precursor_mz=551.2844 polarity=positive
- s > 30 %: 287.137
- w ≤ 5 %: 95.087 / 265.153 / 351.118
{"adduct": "[2M+Na]+", "formula": "C14H20N2O3", "fragments": "287.137 C14H20N2NaO3+", "rdbe": "6", "smiles": "CCN(C(=O)C1=CCCCCC1)C1CC(=O)NC1=O", "name": "N-(2,5-dioxopyrrolidin-3-yl)-N-ethylcyclohept-1-ene-1-carboxamide", "instrument": "Bruker timsTOF Pro 2", "collision_energy": "20/40/60 eV combined", "ccs": "227.9"}
